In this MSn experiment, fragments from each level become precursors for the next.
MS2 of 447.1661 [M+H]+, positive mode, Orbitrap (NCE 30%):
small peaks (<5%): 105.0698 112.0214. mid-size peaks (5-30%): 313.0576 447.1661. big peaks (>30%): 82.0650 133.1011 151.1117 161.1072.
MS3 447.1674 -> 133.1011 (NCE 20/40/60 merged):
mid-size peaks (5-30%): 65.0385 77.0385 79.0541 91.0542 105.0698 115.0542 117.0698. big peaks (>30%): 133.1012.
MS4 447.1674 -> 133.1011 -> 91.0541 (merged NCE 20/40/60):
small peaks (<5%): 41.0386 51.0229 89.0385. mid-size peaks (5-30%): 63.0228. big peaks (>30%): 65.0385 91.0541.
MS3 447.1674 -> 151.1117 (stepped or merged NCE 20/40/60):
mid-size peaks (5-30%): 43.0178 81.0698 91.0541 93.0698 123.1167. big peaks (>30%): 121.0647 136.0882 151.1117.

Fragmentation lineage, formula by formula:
C19H26F3N4O3S+ -(C9H13F3N4O3S)-> C10H13+ -(C3H6)-> C7H7+
Based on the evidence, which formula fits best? C19H25F3N4O3S
Annotation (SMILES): Cc1cc(C)c(C)c(S(=O)(=O)N2CCC(n3nc(C(F)(F)F)n(C)c3=O)CC2)c1C
